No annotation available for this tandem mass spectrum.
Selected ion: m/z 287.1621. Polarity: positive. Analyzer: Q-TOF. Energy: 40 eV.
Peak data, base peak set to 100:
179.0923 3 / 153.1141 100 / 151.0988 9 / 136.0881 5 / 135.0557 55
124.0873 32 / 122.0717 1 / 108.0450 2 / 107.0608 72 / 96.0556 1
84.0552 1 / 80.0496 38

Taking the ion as [M+H]+, the neutral mass is 287.1621 - 1.0073 = 286.1548 Da.
Entry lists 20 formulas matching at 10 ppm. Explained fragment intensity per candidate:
C11H19FN6O2 -1.8 ppm, 100%
C14H18N6O +2.1 ppm, 100%
C12H23N4O2P -3.6 ppm, 100%
Coverage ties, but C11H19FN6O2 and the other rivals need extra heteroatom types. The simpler C14H18N6O is right (+2.1 ppm; RDBE 9).
The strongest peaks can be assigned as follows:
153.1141 C7H13N4+, loss of C7H6N2O
151.0988 C7H11N4+, loss of C7H8N2O
136.0881 C7H10N3+, loss of C7H9N3O
135.0557 C7H7N2O+, loss of C7H12N4
124.0873 C6H10N3+, loss of C8H9N3O
107.0608 C6H7N2+, loss of C8H12N4O
80.0496 C5H6N+, loss of C9H13N5O
Cleavage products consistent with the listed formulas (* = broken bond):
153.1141 *N1CCCC(c2nnc[nH]2)C1
151.0988 *N1CCCC(c2nnc[nH]2)C1
136.0881 *CCCC(C*)c1nnc[nH]1
135.0557 *C(=O)c1c[nH]nc1C1CC1
These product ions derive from O=C(c1c[nH]nc1C1CC1)N1CCCC(c2nnc[nH]2)C1, molecular formula C14H18N6O.
